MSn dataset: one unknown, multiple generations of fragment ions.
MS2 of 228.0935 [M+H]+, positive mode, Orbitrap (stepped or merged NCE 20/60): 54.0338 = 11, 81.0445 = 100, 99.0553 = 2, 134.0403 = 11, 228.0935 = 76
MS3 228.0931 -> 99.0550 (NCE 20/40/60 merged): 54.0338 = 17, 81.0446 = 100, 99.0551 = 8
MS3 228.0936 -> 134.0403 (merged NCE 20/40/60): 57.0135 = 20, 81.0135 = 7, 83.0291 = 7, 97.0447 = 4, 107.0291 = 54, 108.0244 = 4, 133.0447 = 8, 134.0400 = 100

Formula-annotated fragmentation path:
C13H11FN3+ -(C5H6N2)-> C8H5FN+
Which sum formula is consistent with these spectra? C13H10FN3. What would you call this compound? osilodrostat. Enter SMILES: N#Cc1ccc(C2CCc3cncn32)c(F)c1.
